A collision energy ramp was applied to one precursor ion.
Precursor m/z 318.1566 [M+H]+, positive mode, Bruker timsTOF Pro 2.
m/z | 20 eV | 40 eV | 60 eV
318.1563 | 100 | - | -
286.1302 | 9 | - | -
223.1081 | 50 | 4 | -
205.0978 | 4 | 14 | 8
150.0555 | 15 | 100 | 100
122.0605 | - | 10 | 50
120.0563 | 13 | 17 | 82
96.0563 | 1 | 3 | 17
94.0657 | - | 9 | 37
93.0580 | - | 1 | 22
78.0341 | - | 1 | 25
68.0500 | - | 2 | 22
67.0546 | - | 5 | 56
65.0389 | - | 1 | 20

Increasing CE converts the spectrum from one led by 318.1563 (C15H20N5O3+) to one led by 150.0555 (C8H8NO2+).
- Top-ranked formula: C15H19N5O3
- Translate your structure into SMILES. COC1CC(c2ncn[nH]2)N(C(=O)c2coc(CC3CC3)n2)C1
